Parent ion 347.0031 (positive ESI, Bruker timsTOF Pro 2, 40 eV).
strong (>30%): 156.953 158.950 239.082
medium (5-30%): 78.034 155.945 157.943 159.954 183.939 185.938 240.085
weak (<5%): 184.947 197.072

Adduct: [M+H]+
Formula: C15H11BrN2O3
Smiles: O=C1CCc2ccc(OC(=O)c3ccncc3Br)cc2N1
